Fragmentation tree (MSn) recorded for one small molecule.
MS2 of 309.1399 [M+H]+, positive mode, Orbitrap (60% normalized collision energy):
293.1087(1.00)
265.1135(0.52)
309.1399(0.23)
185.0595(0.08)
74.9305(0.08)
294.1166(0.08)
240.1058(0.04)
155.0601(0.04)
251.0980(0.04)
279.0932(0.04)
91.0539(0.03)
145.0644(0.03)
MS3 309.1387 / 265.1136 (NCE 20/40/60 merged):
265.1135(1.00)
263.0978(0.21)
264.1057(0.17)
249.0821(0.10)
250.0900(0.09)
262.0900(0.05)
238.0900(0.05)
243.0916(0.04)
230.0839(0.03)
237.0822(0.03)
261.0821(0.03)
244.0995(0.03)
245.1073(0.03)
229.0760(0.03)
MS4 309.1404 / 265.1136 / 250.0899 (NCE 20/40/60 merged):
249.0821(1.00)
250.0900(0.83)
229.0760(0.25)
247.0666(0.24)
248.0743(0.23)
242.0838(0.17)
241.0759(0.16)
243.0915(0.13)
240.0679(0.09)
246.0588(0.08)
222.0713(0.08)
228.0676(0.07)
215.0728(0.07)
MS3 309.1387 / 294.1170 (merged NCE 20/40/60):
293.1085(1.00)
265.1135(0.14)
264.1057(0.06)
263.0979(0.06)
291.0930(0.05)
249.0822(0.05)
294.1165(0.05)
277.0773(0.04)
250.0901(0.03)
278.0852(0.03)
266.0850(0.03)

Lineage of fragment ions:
C19H18FN2O+, minus C2H4O gives C17H14FN2+, minus CH3 gives C16H11FN2+
C19H18FN2O+, minus CH3 gives C18H15FN2O+
1. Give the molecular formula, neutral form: C19H17FN2O
2. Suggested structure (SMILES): COc1cccc(N2CCc3c(C)nc4c(F)cccc4c32)c1
